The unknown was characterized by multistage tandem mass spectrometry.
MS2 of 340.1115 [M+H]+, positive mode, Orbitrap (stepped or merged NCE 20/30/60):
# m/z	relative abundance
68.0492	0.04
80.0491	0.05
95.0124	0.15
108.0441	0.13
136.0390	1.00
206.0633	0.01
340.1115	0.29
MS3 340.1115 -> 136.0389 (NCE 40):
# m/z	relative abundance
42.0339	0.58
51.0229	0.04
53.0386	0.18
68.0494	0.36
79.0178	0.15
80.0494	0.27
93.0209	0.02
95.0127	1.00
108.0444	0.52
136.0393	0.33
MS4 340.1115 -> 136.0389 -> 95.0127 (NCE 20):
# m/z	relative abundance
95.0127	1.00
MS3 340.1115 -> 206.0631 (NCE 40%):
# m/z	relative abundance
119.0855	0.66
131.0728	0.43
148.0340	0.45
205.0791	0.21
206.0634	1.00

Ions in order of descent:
C18H18N3O2S+ -(C11H12N2S)-> C7H6NO2+ -(C2H3N)-> C5H3O2+
{"formula": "C18H17N3O2S", "smiles": "c1cc(-c2nc(NC(=O)c3ccc(=O)n(C)c3)sc2C)ccc1C"}
